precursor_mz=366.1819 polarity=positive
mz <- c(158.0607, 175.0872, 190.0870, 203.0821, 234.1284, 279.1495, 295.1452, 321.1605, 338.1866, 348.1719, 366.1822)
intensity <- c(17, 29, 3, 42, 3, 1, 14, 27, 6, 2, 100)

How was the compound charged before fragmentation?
[M+H]+
Calc. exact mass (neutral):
365.1739
Formula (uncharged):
C21H23N3O3
What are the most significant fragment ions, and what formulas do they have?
321.1605 C20H21N2O2+; 295.1452 C18H19N2O2+; 203.0821 C11H11N2O2+; 175.0872 C10H11N2O+; 158.0607 C10H8NO+
Which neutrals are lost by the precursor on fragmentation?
CH3NO (formamide (or NH3 + CO)) to 321.1605
Propose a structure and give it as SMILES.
NC1CCc2cc(C(=O)N3CCOC(c4ccccc4)C3)ccc2NC1=O
MS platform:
Bruker timsTOF Pro 2
Collision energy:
20 eV
Collision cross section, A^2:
205.2
